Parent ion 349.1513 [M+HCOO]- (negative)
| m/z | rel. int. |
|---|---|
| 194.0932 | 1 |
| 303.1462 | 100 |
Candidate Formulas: C10H21ClN8O (+1.4 ppm), C15H20N4O3 (-1.5 ppm), C14H24O7 (+2.9 ppm); 12 CHNOPSFCl formulas within 5 ppm
Formula: C15H20N4O3
Smiles: Cc1noc(C)c1CNC(=O)c1n[nH]c2c1CC(C)OC2C
Instrument: Orbitrap ID-X
Collision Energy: NCE 15
